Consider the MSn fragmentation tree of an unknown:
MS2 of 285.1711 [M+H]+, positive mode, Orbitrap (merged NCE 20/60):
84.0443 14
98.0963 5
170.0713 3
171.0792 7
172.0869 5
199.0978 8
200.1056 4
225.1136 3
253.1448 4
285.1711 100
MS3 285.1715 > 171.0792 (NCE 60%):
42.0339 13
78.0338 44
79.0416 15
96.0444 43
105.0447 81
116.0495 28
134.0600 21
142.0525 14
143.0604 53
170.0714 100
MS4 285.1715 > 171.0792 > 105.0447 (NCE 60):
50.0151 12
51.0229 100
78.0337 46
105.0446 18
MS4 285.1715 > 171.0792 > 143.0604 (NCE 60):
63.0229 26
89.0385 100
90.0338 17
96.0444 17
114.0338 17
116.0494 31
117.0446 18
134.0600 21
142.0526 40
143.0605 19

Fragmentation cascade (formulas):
C16H21N4O+ -(C6H12NO)-> C10H9N3+ -(C4H4N)-> C6H5N2+
C16H21N4O+ -(C6H12NO)-> C10H9N3+ -(CH2N)-> C9H7N2+
Formula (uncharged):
C16H20N4O
SMILES:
Cc1cc(N2CCC(CO)CC2)nc(-c2cccnc2)n1
